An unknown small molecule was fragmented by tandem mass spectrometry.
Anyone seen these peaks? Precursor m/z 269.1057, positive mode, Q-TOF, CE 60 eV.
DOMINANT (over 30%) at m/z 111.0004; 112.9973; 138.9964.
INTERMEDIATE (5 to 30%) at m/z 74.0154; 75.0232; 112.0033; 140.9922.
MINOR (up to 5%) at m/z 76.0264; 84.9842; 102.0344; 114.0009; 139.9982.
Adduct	[M+H]+
Neutral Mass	268.0979
Precursor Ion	C13H18ClN2O2+
Fragments	138.9964 C7H4ClO+; 111.0004 C6H4Cl+; 75.0232 C6H3+; 74.0154 C6H2+
Formula	C13H17ClN2O2
Rdbe	6
Groups	amide; primary amine; benzene ring; morpholine; aryl chloride
Smiles	CC(N)C1CN(C(=O)c2ccccc2Cl)CCO1
